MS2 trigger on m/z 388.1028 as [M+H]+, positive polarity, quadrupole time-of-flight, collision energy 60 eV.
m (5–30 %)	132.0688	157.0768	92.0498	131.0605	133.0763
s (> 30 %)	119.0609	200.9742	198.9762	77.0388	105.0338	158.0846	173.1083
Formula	C19H22BrN3O
Precursor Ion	C19H23BrN3O+
Fragments	198.9762 C8H8BrO+, 119.0609 C7H7N2+, 77.0388 C6H5+
Groups	methoxy; secondary amine; benzene ring; imidazole; aryl bromide
Smiles	COc1ccc(CNC(c2nc3ccccc3[nH]2)C(C)C)cc1Br
